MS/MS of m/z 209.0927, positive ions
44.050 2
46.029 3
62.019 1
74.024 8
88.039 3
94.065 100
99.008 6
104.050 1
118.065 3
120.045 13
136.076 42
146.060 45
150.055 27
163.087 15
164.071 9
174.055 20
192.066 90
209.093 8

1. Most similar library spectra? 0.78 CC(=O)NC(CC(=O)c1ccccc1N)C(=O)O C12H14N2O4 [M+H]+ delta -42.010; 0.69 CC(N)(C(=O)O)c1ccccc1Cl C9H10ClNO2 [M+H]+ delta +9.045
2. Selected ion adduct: [M+H]+
3. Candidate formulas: C7H13FN2O4 (-2.5 ppm), C10H12N2O3 (+3.0 ppm), C8H14F2N2S (+4.1 ppm), C8H17O4P (-4.9 ppm)
4. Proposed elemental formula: C10H12N2O3
5. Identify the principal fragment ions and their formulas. 192.066 C10H10NO3+; 174.055 C10H8NO2+; 164.071 C9H10NO2+; 163.087 C9H11N2O+; 146.060 C9H8NO+; 136.076 C8H10NO+; 120.045 C7H6NO+; 94.065 C6H8N+
6. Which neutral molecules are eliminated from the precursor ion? H3N (ammonia) to 192.066, CH2O2 (formic acid (or H2O + CO)) to 163.087
7. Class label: Organic oxygen compounds > Organooxygen compounds > Carbonyl compounds
8. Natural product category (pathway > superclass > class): Amino acids and Peptides; Small peptides; Aminoacids
9. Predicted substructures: carboxylic acid; ketone; primary amine; aniline nitrogen; benzene ring
10. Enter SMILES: Nc1ccccc1C(=O)CC(N)C(=O)O
11. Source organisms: Homo sapiens
12. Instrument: Orbitrap ID-X
13. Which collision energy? 15% (normalized)
